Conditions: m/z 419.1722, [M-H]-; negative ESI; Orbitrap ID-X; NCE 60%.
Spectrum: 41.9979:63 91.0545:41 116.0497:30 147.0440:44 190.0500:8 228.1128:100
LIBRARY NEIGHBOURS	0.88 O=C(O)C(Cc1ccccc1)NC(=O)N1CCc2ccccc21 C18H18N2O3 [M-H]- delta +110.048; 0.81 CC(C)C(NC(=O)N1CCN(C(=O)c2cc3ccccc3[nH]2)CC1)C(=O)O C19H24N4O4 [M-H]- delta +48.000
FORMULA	C23H24N4O4
FRAGMENTS	190.0500 C10H8NO3-, 41.9979 CNO-
SMILES	O=C(O)C(Cc1ccccc1)NC(=O)N1CCN(C(=O)c2c[nH]c3ccccc23)CC1
